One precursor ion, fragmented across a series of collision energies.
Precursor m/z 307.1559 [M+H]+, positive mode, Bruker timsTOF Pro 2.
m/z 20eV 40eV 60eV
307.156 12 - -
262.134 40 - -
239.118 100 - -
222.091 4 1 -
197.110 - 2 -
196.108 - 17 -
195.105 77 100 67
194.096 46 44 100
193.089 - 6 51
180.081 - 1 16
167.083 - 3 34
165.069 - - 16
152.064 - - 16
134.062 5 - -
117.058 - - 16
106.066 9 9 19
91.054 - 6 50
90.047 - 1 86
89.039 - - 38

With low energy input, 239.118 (C15H15N2O+) is the prominent product ion; with high energy input, 194.096 (C14H12N+) is.
fragments	262.134 C17H16N3+; 239.118 C15H15N2O+; 195.105 C14H13N+; 194.096 C14H12N+; 193.089 C14H11N+; 180.081 C13H10N+; 165.069 C13H9+; 117.058 C8H7N+
formula	C18H18N4O
smiles	NC(=O)C(Nc1cccc(Cn2cccn2)c1)c1ccccc1
